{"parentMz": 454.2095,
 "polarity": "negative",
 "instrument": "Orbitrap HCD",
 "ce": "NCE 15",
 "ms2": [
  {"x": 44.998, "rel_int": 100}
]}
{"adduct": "[M+HCOO]-", "formula": "C22H27N5O3", "smiles": "CCCCOc1ccc(C(=O)NCCn2nc(-n3nc(C)cc3C)ccc2=O)cc1"}
